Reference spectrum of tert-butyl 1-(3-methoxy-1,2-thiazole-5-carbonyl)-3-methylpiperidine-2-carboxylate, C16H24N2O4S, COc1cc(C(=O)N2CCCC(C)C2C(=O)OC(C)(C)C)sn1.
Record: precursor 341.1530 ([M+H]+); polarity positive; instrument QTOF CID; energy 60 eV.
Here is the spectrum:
70.066/3.0%, 79.055/2.1% C6H7+, 83.991/47.9% C3H2NS+, 84.975/7.3% C3HOS+, 96.081/11.8% C6H10N+, 97.090/2.7% C6H11N+, 98.097/90.9% C6H12N+, 98.978/10.6% C3HNOS+, 100.993/36.9% C3H3NOS+, 114.000/5.4% C4H4NOS+, 116.017/100.0% C4H6NOS+, 141.996/97.0% C5H4NO2S+, 142.087/34.8% C7H12NO2+, 160.007/4.3%
CCS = 264.6
